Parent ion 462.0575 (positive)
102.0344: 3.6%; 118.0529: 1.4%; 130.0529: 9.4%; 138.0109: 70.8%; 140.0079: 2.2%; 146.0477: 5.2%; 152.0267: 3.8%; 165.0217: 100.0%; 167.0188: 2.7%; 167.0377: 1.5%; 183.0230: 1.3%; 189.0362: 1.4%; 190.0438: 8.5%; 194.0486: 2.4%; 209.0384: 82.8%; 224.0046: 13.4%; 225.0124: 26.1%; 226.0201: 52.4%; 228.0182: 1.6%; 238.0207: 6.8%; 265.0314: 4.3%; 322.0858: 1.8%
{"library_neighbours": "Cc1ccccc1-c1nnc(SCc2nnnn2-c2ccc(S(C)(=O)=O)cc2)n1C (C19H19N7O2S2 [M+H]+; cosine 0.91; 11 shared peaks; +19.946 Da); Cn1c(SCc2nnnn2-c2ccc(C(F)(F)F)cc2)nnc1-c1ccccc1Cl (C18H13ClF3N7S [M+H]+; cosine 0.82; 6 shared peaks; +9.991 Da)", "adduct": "[M+H]+", "formula": "C18H16ClN7O2S2", "groups": "sulfone; thioether; benzene ring; aryl chloride", "smiles": "Cn1c(SCc2nnnn2-c2ccc(S(C)(=O)=O)cc2)nnc1-c1ccccc1Cl", "instrument": "Bruker timsTOF Pro 2", "collision_energy": "40 eV", "ccs": "196.1"}
